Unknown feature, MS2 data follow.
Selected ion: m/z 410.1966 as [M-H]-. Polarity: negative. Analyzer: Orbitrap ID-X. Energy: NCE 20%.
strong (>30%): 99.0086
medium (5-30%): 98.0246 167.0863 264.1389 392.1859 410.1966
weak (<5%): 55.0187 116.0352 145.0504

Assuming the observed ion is [M-H]-, M is 410.1966 + 1.0073 = 411.2039 Da.
Neutral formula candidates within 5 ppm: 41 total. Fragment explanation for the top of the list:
C24H29NO5 -1.7 ppm, 100%
C17H26FN7O4 +2.1 ppm, 95%
C17H29N7O3S -3.4 ppm, 99%
Highest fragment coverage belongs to C24H29NO5, which deviates by -1.7 ppm and has RDBE 11.
Product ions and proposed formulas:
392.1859 C24H26NO4-, loss of water (H2O)
264.1389 C18H18NO-, loss of C6H10O4
167.0863 C13H11-, loss of C11H17NO5
99.0086 C4H3O3-, loss of C20H25NO2
98.0246 C4H4NO2-, loss of C20H24O3
What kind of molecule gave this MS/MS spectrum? Benzenoids > Benzene and substituted derivatives > Biphenyls and derivatives
The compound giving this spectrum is Sacubitril, C24H29NO5, SMILES c1ccccc1-c1ccc(CC(CC(C)C(=O)OCC)NC(=O)CCC(=O)O)cc1.
